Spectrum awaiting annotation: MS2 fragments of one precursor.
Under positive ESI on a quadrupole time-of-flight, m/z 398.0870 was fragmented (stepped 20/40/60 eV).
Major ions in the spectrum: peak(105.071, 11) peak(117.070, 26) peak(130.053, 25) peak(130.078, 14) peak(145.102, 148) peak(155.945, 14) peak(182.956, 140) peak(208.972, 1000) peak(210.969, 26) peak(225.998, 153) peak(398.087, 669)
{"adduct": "[M+H]+", "neutral_mass": "397.0790", "precursor_ion": "C20H21BrN3O+", "fragments": "225.998 C8H9BrN3+; 208.972 C8H6BrN2+; 145.102 C11H13+", "formula": "C20H20BrN3O", "rdbe": "12", "groups": "amide; benzene ring; pyridine; imidazole; aryl bromide", "smiles": "O=C(Cc1ccc2c(c1)CCCC2)NCc1cn2cc(Br)ccc2n1"}
